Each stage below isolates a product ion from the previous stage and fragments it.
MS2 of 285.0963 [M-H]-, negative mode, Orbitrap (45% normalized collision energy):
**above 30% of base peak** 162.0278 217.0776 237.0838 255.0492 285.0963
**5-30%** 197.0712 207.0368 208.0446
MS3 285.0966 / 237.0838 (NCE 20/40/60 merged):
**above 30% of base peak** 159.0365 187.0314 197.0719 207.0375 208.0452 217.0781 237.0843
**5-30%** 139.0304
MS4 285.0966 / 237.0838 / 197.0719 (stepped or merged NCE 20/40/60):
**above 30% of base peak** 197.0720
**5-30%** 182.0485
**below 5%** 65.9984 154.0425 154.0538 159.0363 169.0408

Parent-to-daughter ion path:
C12H12F3N4O-, minus FHN2 gives C12H11F2N2O-, minus F2H2 gives C12H9N2O-
{"formula": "C12H13F3N4O", "smiles": "CCC(C)C1=NN(c2ccc(C(F)(F)F)nn2)C(=O)C1"}
